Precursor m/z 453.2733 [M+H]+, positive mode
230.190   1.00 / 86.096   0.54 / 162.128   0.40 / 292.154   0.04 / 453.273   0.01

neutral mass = 452.2675
formula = C27H36N2O4
rdbe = 11
np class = Terpenoids > Diterpenoids
groups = carboxylic acid, amide, aniline nitrogen, benzene ring, piperidine
name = Repaglinide
smiles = CCOc1cc(CC(=O)NC(CC(C)C)c2ccccc2N2CCCCC2)ccc1C(=O)O
instrument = Orbitrap ID-X
collision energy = NCE 30
